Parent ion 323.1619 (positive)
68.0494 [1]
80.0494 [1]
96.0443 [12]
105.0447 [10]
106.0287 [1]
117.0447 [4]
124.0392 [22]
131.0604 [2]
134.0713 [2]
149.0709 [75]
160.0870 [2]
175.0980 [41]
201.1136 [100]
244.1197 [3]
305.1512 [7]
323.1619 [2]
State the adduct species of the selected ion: [M+H]+. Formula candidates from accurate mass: C9H20ClFN10 (+0.4 ppm), C17H18N6O (+1.3 ppm), C13H23FN2O6 (+1.9 ppm), C16H28ClFOS (+4.0 ppm); 19 CHNOPSFCl formulas within 5 ppm. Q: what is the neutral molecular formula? C17H18N6O. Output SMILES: c1ccn(-c2cc(NCCNC(=O)c3ccccn3)nc(C)n2)c1. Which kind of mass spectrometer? Orbitrap ID-X. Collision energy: NCE 45.
